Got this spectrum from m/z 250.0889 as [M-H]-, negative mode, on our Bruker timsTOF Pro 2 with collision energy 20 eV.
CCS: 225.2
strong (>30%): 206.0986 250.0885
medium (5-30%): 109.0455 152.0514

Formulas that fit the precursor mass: C13H14FNO3 (+1.6 ppm), C8H14F5NO2 (+6.8 ppm), C11H14ClN5 (+9.6 ppm); 17 CHNOPSFCl formulas within 10 ppm
Formula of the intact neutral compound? C13H14FNO3
Exercise: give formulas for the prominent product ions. 206.0986 C12H13FNO-, 152.0514 C8H7FNO-, 109.0455 C7H6F-
Which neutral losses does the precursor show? CO2 (carbon dioxide) to 206.0986
What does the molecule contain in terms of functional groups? carboxylic acid; amide; benzene ring; pyrrolidine; aryl fluoride
Which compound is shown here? 1-(3-fluoro-4-methylbenzoyl)pyrrolidine-3-carboxylic acid
2D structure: Cc1ccc(C(=O)N2CCC(C(=O)O)C2)cc1F
